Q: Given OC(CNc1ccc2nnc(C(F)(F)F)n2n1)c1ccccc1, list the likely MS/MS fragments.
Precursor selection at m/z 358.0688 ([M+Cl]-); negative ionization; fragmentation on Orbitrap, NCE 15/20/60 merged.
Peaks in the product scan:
ProductMz: 88.000, 159.017, 162.027, 187.023, 189.038, 202.034, 322.092, 358.068
relative abundance: 3.6, 11.6, 3.5, 53.1, 3.4, 2.9, 100.0, 8.9
